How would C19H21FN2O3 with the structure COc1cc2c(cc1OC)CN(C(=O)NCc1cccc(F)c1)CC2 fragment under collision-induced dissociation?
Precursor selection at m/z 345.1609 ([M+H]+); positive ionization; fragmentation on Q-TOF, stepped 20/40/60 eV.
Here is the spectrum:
m [5-30%]: 105.070; 109.045; 121.065; 134.073; 147.069; 150.068; 162.092; 177.090; 220.098. s [30-100%]: 165.092; 194.119; 345.162.
